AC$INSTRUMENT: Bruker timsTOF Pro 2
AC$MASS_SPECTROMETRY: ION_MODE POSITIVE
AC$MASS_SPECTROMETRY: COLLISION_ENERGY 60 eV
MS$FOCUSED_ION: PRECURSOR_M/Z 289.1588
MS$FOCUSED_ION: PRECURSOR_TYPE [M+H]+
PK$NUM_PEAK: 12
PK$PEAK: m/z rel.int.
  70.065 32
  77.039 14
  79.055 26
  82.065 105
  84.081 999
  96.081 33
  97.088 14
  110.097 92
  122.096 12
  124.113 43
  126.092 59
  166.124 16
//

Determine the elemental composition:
C13H24N2O3S
What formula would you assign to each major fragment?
110.097 C7H12N+; 84.081 C5H10N+; 82.065 C5H8N+
Assigned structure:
CC(C(=O)N1CCCC1C1CCCN1C)S(C)(=O)=O
